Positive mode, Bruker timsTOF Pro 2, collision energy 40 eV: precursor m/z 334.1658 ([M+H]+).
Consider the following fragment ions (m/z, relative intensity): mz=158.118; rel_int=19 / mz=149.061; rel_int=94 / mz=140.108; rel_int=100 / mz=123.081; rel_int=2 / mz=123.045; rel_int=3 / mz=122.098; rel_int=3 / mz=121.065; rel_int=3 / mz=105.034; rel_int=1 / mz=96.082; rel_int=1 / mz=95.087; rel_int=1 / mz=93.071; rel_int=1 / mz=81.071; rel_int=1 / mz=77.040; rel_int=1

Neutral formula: C18H23NO5. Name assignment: 3-{1-[2-(2,3-dihydro-1,4-benzodioxin-6-yl)acetyl]piperidin-2-yl}propanoic acid. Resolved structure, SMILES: O=C(O)CCC1CCCCN1C(=O)Cc1ccc2c(c1)OCCO2.
